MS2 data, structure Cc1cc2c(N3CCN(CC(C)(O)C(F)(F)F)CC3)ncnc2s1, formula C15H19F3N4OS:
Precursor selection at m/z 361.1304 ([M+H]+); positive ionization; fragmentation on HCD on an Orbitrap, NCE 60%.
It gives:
strong (>30%): 192.0590
medium (5-30%): 44.0495 149.0168 165.0482 218.0748
weak (<5%): 70.0651 74.0400 124.0216 151.0325 152.0681 178.0432 190.0434
